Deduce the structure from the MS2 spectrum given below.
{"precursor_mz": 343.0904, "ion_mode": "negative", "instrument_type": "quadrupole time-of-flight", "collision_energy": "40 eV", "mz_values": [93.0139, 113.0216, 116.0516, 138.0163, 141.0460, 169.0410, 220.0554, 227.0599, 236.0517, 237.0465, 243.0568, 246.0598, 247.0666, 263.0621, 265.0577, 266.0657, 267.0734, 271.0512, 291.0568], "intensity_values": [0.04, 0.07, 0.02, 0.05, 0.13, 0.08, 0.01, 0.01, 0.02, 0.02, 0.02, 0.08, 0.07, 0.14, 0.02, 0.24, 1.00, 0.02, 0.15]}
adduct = [M-H]-
formula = C18H14F2N2O3
smiles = COC(=O)C(NC(=O)c1cccc2cc[nH]c12)c1ccc(F)cc1F
